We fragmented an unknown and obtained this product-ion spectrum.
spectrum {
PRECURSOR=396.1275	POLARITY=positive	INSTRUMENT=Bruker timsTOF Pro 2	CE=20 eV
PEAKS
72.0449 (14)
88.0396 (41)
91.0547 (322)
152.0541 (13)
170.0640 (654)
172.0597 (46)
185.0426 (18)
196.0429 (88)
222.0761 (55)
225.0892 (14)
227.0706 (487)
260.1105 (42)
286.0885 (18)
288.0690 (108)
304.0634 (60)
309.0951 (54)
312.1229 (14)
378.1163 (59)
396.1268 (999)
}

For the [M+H]+ case the neutral comes to 396.1275 - 1.0073 = 395.1202 Da.
Mass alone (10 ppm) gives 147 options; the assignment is C22H21NO4S, error +2.8 ppm, RDBE 13.
Candidate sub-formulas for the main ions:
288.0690 C15H14NO3S+, loss of C7H8O
227.0706 C14H11O3+, loss of C8H11NOS
196.0429 C9H10NO2S+, loss of C13H12O2
170.0640 C8H12NOS+, loss of C14H10O3
91.0547 C7H7+, loss of C15H15NO4S; benzyl/tropylium
Matched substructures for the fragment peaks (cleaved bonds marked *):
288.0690 *c1ccc(O)c(C(=O)N2CCOC(c3ccsc3)C2)c1
227.0706 *C(=O)c1cc(OCc2ccccc2)ccc1O
196.0429 *C(=O)N1CCOC(c2ccsc2)C1
170.0640 *N1CCOC(c2ccsc2)C1
The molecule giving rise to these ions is c1cc(O)c(C(=O)N2CCOC(c3ccsc3)C2)cc1OCc1ccccc1 (C22H21NO4S).
